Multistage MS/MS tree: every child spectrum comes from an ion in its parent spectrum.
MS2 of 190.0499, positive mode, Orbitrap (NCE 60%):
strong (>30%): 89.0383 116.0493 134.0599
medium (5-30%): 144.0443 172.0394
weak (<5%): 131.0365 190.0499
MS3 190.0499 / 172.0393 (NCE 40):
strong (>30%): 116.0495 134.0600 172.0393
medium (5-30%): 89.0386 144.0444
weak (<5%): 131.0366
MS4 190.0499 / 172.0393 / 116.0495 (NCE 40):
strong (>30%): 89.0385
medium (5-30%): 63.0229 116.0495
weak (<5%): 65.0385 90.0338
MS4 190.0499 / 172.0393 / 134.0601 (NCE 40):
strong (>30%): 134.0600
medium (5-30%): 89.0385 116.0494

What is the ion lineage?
C10H8NO3+, minus H2O gives C10H6NO2+, minus C2O2 gives C8H6N+
adduct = [M+H]+
formula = C10H7NO3
smiles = O=C(O)c1ccc2cccnc2c1O
